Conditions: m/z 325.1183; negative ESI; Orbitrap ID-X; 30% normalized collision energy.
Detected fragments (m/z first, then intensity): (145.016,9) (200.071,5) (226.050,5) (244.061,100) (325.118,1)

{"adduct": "[M-H]-", "candidate_formulas": "C12H19N6O3P (-0.1 ppm), C11H23FN4O2S2 (+2.9 ppm), C18H18N2O4 (-3.3 ppm), C9H20FN6O4P (-3.7 ppm), C10H20ClFN6O3 (-4.2 ppm); 28 CHNOPSFCl formulas within 5 ppm", "formula": "C18H18N2O4", "smiles": "CC(C)CNC(=O)c1ccc2c(c1)C(=O)N(Cc1ccco1)C2=O"}
